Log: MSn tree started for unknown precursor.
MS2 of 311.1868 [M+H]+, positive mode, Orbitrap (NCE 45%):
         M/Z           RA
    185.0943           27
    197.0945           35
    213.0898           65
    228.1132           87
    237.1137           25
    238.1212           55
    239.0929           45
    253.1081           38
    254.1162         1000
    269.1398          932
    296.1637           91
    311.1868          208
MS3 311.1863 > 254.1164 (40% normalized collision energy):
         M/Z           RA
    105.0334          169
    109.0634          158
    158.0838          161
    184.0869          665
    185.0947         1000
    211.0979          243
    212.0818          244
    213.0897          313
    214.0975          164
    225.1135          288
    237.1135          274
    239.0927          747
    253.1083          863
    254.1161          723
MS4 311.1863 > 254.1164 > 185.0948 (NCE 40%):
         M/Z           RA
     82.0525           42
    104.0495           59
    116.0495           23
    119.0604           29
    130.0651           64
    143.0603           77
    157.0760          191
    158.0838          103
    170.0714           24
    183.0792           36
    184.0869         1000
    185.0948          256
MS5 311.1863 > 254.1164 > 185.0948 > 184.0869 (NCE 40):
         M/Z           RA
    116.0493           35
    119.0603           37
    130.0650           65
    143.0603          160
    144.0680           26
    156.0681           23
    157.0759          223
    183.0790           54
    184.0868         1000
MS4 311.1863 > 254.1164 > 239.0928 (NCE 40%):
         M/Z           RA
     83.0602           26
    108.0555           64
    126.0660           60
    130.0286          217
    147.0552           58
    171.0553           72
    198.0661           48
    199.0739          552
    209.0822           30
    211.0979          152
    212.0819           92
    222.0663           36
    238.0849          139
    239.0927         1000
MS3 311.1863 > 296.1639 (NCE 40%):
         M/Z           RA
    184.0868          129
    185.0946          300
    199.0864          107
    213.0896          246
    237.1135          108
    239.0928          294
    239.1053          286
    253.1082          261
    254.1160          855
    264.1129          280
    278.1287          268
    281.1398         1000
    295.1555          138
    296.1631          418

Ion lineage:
C18H23N4O+ -(C4H9)-> C14H14N4O+ -(C3H3NO)-> C11H11N3+ -(H)-> C11H10N3+
C18H23N4O+ -(C4H9)-> C14H14N4O+ -(CH3)-> C13H11N4O+
C18H23N4O+ -(CH3)-> C17H20N4O+
Write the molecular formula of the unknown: C18H22N4O. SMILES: COc1ccccc1-c1c(C)nn2c(NC(C)C)cc(C)nc12.
